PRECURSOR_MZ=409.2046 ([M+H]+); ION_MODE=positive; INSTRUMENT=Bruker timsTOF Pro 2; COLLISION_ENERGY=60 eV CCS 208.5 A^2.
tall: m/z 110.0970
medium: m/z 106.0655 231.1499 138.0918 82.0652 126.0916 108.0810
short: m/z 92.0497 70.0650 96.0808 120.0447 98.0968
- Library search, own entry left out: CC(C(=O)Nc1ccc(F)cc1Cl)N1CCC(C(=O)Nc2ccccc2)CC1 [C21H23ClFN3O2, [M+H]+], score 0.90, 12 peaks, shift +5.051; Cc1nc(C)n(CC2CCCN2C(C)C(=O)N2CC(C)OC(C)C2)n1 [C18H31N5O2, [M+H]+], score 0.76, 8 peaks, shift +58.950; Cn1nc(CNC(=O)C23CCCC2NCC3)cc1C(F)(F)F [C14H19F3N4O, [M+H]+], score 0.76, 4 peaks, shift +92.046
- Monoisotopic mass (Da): 408.1962
- Candidate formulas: C23H25FN4O2 (+2.9 ppm), C13H23F3N10O2 (+3.8 ppm), C17H30ClFN4O4 (+8.2 ppm), C10H30F2N10OS2 (-9.9 ppm); 106 CHNOPSFCl formulas within 10 ppm
- Determine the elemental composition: C23H25FN4O2
- SMILES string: Cc1ccc(-c2noc(C(C)N3CCCC(C(=O)Nc4ccccc4)C3)n2)cc1F
